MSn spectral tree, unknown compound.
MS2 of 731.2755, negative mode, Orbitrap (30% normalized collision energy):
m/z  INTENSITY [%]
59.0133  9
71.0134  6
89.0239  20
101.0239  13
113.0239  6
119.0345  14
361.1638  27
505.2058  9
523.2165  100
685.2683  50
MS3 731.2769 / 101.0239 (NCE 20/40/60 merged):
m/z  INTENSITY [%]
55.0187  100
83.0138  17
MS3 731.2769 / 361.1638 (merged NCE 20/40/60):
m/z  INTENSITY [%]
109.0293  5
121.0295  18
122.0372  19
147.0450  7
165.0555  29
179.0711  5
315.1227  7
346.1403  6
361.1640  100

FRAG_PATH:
C33H47O18-, minus C29H42O15 gives C4H5O3-
C33H47O18-, minus C13H22O12 gives C20H25O6-
{"adduct": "[M+HCOO]-", "formula": "C32H46O16", "class": "Lignan glycosides", "smiles": "COc1cc(CC(COC2OC(CO)C(O)C(O)C2O)C(COC2OC(CO)C(O)C(O)C2O)Cc2ccc(O)c(OC)c2)ccc1O", "name": "Secoisolariciresinol diglucoside"}
